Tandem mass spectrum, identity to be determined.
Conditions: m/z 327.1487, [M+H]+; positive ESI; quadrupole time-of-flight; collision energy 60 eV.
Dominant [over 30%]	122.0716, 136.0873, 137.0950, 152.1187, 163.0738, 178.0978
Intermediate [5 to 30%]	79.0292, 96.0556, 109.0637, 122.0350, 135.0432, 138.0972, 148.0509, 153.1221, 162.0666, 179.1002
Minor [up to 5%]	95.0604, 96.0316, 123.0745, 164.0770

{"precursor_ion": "C14H23N4O3S+", "fragments": "178.0978 C9H12N3O+; 162.0666 C8H8N3O+; 152.1187 C8H14N3+; 148.0509 C7H6N3O+; 136.0873 C7H10N3+; 122.0350 C5H4N3O+; 96.0556 C4H6N3+; 79.0292 C4H3N2+", "formula": "C14H22N4O3S", "rdbe": "6", "groups": "urea", "name": "1-(6-tert-butylpyridazin-3-yl)-3-(3-methyl-1,1-dioxo-1lambda6-thiolan-3-yl)urea", "smiles": "CC1(NC(=O)Nc2ccc(C(C)(C)C)nn2)CCS(=O)(=O)C1"}
